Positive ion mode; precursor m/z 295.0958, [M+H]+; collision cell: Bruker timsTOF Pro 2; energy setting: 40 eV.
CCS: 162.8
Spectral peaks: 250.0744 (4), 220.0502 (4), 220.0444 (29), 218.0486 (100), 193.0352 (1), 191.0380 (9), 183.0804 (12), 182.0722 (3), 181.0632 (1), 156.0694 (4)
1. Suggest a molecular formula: C13H15ClN4O2
2. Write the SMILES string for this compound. c1(N2CC(OC)CC2C(N)=O)ncc(Cl)c(C)c1C#N
